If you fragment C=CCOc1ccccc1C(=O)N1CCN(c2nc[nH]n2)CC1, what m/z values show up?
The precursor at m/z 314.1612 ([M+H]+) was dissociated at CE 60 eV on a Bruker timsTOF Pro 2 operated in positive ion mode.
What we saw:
- Mid-size peaks (5-30%): 91.0546 [C7H7+] 95.0355 [C3H3N4+] 111.0672 [C4H7N4+] 135.0665 [C6H7N4+]
- Big peaks (30-100%): 77.0391 [C6H5+] 79.0545 [C6H7+] 103.0546 [C8H7+] 105.0337 [C7H5O+] 105.0702 [C8H9+] 115.0546 [C9H7+] 121.0285 [C7H5O2+] 133.0286 [C8H5O2+]
Collision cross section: 174.1
